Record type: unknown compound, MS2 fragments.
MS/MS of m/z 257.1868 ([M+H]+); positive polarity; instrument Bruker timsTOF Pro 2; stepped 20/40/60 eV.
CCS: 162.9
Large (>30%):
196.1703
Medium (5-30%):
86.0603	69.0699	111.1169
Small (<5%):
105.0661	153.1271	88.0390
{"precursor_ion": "C13H25N2O3+", "formula": "C13H24N2O3", "rdbe": "3", "smiles": "CC1(C)CCCCC1CC(=O)NCCOC(N)=O"}
